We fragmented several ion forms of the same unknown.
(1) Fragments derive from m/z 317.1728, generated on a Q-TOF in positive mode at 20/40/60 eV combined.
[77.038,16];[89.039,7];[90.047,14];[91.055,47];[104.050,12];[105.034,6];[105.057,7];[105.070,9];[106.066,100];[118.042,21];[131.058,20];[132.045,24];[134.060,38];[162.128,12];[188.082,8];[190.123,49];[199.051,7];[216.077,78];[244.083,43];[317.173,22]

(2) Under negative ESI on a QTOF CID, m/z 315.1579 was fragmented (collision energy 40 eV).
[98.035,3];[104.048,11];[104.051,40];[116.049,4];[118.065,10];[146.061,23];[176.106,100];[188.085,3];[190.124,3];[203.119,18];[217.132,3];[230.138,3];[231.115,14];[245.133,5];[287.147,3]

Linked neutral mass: 316.1655 from 317.1728 as [M+H]+; 316.1652 from 315.1579 as [M-H]-
1. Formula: C15H20N6O2
2. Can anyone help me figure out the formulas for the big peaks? from the [M-H]- precursor, 231.115 C13H15N2O2-; 203.119 C12H15N2O-; 176.106 C11H14NO-; 146.061 C9H8NO-; 104.051 C7H6N-
3. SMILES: CCC(C)NC(=O)c1ccc(CNC(=O)Cn2cnnn2)cc1
